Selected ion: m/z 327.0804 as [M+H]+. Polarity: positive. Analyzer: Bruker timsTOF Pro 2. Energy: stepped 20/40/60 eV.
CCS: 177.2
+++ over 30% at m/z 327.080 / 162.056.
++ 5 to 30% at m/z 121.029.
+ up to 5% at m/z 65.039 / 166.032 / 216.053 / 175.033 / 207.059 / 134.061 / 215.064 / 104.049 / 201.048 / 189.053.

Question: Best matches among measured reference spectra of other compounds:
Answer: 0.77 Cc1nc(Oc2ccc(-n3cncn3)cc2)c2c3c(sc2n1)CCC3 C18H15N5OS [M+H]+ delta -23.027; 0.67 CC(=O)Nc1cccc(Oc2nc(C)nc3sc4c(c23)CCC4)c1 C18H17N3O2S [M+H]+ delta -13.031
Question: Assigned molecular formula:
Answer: C17H14N2O3S
Question: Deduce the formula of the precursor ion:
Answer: C17H15N2O3S+
Question: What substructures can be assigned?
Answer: benzene ring, thiophene, pyrimidine
Question: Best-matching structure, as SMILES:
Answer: Cc1nc(Oc2ccc3c(c2)OCO3)c2c3c(sc2n1)CCC3
Question: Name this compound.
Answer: 12-(1,3-dioxaindan-5-yloxy)-10-methyl-7-thia-9,11-diazatricyclo[6.4.0.0,2,6]dodeca-1(12),2(6),8,10-tetraene
